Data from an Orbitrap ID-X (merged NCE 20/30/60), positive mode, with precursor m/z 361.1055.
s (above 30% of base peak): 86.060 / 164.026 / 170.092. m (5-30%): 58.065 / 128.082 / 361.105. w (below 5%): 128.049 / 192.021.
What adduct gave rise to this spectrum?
[M+H]+
What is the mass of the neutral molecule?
360.0989
Give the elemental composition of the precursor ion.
C17H18ClN4O3+
Assignment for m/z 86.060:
C4H8NO+
Which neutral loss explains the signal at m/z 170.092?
C10H6ClNO
Assigned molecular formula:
C17H17ClN4O3
Suggested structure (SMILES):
Cc1nc(C2CN(C(=O)Cc3c[nH]c4ccc(Cl)cc34)CCO2)no1
